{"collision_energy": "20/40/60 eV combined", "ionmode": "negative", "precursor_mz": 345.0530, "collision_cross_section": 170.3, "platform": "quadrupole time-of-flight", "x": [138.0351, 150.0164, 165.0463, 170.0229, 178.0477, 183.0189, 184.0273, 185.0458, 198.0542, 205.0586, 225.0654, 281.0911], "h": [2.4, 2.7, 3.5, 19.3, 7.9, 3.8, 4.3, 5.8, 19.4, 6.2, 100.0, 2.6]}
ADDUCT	[M-H]-
CANDIDATE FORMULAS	C20H6N6O (-0.1 ppm), C14H13F3N2O3S (+1.1 ppm), C14H11ClN6O3 (+6.2 ppm), C10H20Cl2N4O3S (-8.8 ppm), C19H13ClF2O2 (+8.9 ppm); 121 CHNOPSFCl formulas within 10 ppm
FORMULA	C14H13F3N2O3S
FRAGMENTS	170.0229 C8H3F3N-
SMILES	N#Cc1ccc(S(=O)(=O)C(C)C(=O)NC2CC2)cc1C(F)(F)F
